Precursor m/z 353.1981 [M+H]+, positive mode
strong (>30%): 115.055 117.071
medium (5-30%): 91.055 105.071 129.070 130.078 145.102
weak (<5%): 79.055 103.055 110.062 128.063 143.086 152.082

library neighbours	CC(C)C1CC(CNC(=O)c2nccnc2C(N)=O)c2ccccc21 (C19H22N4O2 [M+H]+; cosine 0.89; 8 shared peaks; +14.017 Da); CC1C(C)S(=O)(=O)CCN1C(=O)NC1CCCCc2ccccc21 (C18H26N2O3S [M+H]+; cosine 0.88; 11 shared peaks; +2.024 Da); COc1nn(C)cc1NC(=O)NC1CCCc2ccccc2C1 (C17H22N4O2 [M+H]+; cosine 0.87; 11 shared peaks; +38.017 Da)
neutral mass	352.1899
candidate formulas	C11H26FN8O2P (+2.2 ppm), C20H24N4O2 (+2.5 ppm), C13H29FN6S2 (+8.3 ppm); 38 CHNOPSFCl formulas within 10 ppm
formula	C20H24N4O2
fragments	145.102 C11H13+, 143.086 C11H11+, 130.078 C10H10+, 129.070 C10H9+, 117.071 C9H9+, 115.055 C9H7+, 105.071 C8H9+, 91.055 C7H7+
smiles	c1(O)cc(C2CCN(C(=O)C3(c4ccccc4C)CCC3)C2)nc(N)n1
instrument	Bruker timsTOF Pro 2
collision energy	60 eV
ccs	181.7
